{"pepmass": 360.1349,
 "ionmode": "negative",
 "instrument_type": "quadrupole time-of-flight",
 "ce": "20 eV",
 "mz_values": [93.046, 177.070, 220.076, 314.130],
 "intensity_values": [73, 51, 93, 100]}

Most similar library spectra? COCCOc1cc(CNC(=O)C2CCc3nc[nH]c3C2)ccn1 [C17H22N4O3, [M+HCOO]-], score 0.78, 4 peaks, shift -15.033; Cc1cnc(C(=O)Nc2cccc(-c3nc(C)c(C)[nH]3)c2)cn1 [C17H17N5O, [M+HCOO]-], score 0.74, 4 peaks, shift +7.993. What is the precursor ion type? [M+HCOO]-. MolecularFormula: C12H21N5O3S. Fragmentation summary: 314.130 C12H20N5O3S-, 220.076 C7H14N3O3S-, 93.046 C5H5N2-. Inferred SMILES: CC(NC(=O)N1CCCN(S(C)(=O)=O)CC1)c1cn[nH]c1. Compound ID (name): 4-methanesulfonyl-N-[1-(1H-pyrazol-4-yl)ethyl]-1,4-diazepane-1-carboxamide.
